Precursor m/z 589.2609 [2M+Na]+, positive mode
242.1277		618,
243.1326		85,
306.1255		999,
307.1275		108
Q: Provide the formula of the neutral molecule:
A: C13H21N3O2S
Q: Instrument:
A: Bruker timsTOF Pro 2
Q: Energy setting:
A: 40 eV
Q: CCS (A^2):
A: 244.1
